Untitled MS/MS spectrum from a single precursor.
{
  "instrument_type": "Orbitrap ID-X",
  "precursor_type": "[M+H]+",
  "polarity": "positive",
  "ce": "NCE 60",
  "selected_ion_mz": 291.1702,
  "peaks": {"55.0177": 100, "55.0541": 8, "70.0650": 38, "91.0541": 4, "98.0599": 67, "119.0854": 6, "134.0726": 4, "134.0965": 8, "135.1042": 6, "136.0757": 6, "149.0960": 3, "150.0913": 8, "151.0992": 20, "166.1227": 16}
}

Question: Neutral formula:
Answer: C16H22N2O3
Question: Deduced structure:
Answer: c1(OC)cc(C)c(NC(=O)C2CCCC(=O)N2)c(C)c1C
